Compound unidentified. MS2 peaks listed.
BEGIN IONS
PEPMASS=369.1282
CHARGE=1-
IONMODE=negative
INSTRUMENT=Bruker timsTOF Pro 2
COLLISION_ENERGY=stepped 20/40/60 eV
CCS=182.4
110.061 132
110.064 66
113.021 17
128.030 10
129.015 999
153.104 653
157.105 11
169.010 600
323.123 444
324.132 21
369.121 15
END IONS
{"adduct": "[M+HCOO]-", "fragments": "169.010 C8H3F2O2-; 153.104 C8H13N2O-; 129.015 C6H3F2O-", "formula": "C16H18F2N2O3", "smiles": "NC(=O)C12CCCC1CN(C(=O)COc1cc(F)cc(F)c1)C2"}
